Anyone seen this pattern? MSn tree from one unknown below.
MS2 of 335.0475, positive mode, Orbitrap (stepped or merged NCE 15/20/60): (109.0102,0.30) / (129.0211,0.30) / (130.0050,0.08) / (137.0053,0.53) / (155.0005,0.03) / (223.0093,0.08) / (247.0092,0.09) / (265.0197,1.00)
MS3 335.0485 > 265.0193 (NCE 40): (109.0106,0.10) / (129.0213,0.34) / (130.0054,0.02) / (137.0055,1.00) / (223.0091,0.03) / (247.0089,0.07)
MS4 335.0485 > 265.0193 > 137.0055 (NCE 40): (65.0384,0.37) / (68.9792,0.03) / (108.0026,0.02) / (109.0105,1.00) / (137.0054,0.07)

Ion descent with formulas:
C13H12ClN6OS+ -(CH2N4)-> C12H10ClN2OS+ -(C5H5ClN2)-> C7H5OS+
{"adduct": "[M+H]+", "formula": "C13H11ClN6OS", "smiles": "Clc1ccc(NC(=O)CC(c2ccsc2)n2cnnn2)nc1"}
